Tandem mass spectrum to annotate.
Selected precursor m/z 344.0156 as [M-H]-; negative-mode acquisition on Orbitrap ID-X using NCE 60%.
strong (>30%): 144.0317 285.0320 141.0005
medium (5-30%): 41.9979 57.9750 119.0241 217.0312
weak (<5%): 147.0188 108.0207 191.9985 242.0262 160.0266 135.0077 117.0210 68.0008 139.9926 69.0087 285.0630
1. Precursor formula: C15H10N3O3S2-
2. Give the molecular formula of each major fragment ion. 141.0005 C6H5O2S-; 41.9979 CNO-
3. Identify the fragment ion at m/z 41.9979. CNO-
4. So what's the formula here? C15H11N3O3S2
5. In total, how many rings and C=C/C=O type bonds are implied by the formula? 12
6. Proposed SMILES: O=C(Nc1nncs1)c1ccc(S(=O)(=O)c2ccccc2)cc1
